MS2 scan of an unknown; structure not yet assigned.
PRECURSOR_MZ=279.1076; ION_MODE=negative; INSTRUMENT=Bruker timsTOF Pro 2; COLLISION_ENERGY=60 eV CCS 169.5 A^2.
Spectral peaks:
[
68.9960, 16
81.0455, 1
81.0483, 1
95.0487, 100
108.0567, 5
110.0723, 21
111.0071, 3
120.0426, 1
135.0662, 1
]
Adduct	[M-H]-
Formula	C10H15F3N4O2
Smiles	c1(NC(=O)NCCC(O)C(F)(F)F)cc(C)nn1C
